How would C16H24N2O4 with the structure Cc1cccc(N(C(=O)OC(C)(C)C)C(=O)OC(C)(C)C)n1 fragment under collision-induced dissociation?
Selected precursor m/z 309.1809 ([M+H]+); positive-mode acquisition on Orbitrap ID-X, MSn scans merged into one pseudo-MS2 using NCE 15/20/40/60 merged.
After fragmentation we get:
65.038 72
92.049 43 C6H6N+
109.076 45 C6H9N2+
110.060 55
135.055 60 C7H7N2O+
153.066 100 C7H9N2O2+
209.129 4 C11H17N2O2+
